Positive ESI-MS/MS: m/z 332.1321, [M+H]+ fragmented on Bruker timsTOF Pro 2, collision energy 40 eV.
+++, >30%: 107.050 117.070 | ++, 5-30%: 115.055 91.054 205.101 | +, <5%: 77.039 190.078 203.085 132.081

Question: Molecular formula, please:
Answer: C18H21NO3S
Question: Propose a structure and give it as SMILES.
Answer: C1c2ccccc2CC1NCc1ccc(S(=O)(=O)CCO)cc1
